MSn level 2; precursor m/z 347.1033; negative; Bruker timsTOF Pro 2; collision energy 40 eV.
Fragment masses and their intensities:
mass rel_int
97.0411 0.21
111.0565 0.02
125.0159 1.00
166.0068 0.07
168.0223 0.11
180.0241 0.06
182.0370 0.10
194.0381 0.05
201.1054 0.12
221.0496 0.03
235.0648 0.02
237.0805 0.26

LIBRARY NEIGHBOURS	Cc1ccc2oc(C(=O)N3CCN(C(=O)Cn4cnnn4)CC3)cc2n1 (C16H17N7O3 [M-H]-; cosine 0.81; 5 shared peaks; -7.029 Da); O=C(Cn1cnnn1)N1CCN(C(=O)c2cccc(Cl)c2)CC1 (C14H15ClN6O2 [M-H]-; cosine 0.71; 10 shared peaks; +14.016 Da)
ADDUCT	[M-H]-
CANDIDATE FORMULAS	C12H26ClO7P (+0.3 ppm), C15H17ClN6O2 (+1.2 ppm), C14H17N6O3P (+1.7 ppm), C16H26ClO2PS (+7.5 ppm); 98 CHNOPSFCl formulas within 10 ppm
FORMULA	C15H17ClN6O2
FRAGMENTS	237.0805 C12H14ClN2O-, 182.0370 C9H9ClNO-, 168.0223 C8H7ClNO-, 166.0068 C8H5ClNO-, 125.0159 C7H6Cl-
SMILES	Cc1cc(Cl)ccc1C(=O)N1CCN(C(=O)Cn2cnnn2)CC1
